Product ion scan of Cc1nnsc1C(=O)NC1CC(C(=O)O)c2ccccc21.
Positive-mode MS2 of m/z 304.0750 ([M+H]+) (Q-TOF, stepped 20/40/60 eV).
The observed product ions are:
strong (>30%): 101.0173 115.0547 133.0652 144.0231 304.0757
medium (5-30%): 105.0704 117.0704 161.0601
weak (<5%): 91.0549
CCS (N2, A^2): 169.0
